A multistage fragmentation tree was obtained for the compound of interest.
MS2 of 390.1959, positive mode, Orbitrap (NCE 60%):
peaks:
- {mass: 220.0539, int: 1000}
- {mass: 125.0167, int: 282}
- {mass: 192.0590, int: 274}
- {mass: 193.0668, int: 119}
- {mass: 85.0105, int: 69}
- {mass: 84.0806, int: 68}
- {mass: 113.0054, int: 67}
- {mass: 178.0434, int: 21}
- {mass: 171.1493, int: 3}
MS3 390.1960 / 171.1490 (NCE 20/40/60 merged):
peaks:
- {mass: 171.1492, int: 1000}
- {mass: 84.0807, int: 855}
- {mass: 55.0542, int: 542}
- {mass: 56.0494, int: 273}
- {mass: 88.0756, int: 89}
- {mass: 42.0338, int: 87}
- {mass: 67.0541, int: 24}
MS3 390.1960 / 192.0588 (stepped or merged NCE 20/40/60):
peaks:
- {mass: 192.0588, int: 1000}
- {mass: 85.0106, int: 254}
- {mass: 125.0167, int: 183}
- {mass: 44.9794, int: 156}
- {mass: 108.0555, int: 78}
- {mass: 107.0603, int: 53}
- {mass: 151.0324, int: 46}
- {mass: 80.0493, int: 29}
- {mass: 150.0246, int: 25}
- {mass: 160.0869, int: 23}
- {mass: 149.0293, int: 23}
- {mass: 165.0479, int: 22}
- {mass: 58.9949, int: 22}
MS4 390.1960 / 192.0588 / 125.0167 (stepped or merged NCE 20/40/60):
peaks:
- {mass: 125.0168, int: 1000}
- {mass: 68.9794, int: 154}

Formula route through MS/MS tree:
C19H28N5O2S+, minus C10H9N3OS gives C9H19N2O+
C19H28N5O2S+, minus C10H18N2O2 gives C9H10N3S+, minus C4H5N gives C5H5N2S+
Question: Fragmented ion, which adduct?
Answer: [M+H]+
Question: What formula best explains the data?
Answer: C19H27N5O2S
Question: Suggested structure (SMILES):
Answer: Cc1nc(-c2ccn(C)n2)sc1CC(=O)N1CCC(N2CCOCC2)CC1
